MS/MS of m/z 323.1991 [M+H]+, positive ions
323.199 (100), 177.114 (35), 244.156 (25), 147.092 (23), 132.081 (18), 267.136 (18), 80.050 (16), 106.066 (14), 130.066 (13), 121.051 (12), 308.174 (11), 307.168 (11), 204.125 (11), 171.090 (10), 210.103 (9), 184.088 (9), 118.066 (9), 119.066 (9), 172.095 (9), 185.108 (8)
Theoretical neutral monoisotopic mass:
322.1906
Which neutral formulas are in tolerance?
C18H22N6 (+3.8 ppm), C22H26O2 (-4.5 ppm), C17H26N2O4 (+8.0 ppm); 23 CHNOPSFCl formulas within 10 ppm
Assigned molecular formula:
C18H22N6
Annotated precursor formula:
C18H23N6+
Which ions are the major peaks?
267.136 C14H15N6+, 244.156 C13H18N5+, 177.114 C9H13N4+, 147.092 C9H11N2+, 132.081 C9H10N+
Mass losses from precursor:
C4H8 (butene) to 267.136
Compound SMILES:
CC(C)(C)c1nnc2ccc(N3CCCC3c3cccnc3)nn12
Instrument:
Bruker timsTOF Pro 2
CE:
40 eV
CCS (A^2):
178.7
